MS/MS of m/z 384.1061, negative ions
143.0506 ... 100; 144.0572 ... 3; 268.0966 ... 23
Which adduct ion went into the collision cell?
[M+HCOO]-
Neutral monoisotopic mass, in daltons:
339.1082
Write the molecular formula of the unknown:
C17H16F3NO3
What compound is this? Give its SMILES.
O=C(COc1ccc2ccccc2c1)N1CCC(O)(C(F)(F)F)C1
Instrument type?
Bruker timsTOF Pro 2
CE:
stepped 20/40/60 eV
CCS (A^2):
183.0
